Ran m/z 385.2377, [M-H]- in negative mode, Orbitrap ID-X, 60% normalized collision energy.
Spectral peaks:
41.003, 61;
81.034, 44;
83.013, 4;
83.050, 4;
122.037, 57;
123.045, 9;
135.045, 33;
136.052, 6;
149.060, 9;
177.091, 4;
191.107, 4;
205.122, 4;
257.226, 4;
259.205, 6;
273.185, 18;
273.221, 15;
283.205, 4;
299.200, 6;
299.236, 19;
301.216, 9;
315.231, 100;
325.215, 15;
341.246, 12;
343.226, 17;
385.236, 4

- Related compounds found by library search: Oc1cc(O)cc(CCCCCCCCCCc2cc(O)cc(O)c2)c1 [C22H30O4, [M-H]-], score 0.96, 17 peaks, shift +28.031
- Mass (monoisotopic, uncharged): 386.2457
- What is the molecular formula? C24H34O4
- Formula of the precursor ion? C24H33O4-
- Exercise: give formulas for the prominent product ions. 341.246 C23H33O2-, 259.205 C18H27O-, 149.060 C9H9O2-, 136.052 C8H8O2-, 135.045 C8H7O2-, 123.045 C7H7O2-, 122.037 C7H6O2-, 81.034 C5H5O-
- Which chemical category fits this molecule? Phenols / Benzenediols
- Structure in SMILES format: c1(O)cc(O)cc(CCCCCCCCCCCCc2cc(O)cc(O)c2)c1
